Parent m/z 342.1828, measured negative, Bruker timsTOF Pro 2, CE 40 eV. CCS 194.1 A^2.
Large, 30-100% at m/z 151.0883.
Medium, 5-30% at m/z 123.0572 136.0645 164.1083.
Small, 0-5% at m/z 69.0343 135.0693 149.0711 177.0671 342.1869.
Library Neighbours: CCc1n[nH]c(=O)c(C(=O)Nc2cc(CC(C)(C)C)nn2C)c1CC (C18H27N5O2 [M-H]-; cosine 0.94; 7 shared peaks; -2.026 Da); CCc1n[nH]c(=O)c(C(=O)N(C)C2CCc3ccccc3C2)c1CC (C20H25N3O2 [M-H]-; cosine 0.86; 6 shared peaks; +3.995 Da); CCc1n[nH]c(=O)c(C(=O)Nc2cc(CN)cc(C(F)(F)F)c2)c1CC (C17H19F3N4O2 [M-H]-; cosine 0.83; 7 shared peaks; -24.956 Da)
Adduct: [M-H]-
Neutral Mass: 343.1896
Formula: C19H25N3O3
Smiles: CCc1n[nH]c(=O)c(C(=O)Nc2cccc(COC(C)C)c2)c1CC
